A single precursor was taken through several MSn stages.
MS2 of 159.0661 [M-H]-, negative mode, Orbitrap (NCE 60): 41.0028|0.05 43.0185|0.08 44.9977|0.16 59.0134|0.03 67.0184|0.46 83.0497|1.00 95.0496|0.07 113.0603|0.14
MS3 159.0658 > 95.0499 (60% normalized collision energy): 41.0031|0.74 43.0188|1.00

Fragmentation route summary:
C7H11O4- -(CH4O3)-> C6H7O-
From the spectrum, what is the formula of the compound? C7H12O4. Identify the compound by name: 2-hydroxy-2-(oxan-4-yl)acetic acid. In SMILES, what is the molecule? O=C(O)C(O)C1CCOCC1.
